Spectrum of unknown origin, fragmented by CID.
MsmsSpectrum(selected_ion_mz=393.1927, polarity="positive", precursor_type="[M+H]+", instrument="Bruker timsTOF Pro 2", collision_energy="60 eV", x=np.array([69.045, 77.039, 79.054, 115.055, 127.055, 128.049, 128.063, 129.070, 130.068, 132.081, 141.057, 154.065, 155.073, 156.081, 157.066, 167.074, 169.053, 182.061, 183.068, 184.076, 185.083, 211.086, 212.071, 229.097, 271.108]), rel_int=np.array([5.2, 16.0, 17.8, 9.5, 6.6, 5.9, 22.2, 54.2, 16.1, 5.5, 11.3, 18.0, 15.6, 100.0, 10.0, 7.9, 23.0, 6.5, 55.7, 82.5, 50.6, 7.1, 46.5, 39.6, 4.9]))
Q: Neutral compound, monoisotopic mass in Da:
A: 392.1848
Q: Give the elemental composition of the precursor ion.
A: C22H25N4O3+
Q: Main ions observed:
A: 229.097 C13H13N2O2+, 212.071 C13H10NO2+, 184.076 C12H10NO+, 156.081 C11H10N+, 154.065 C11H8N+
Q: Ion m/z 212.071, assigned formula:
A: C13H10NO2+
Q: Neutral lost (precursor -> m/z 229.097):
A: C9H12N2O
Q: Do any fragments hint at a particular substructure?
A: 77.039 = phenyl
Q: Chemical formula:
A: C22H24N4O3
Q: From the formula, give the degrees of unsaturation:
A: 13
Q: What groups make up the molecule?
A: amide; alcohol; benzene ring; pyridine; pyrazole
Q: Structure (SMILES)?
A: Cc1ccc(C(=O)NC2CC(Cn3cccn3)CC2O)cc1Oc1ccncc1
Q: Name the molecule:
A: rac-N-[(1R,2R)-2-hydroxy-4-[(1H-pyrazol-1-yl)methyl]cyclopentyl]-4-methyl-3-(pyridin-4-yloxy)benzamide
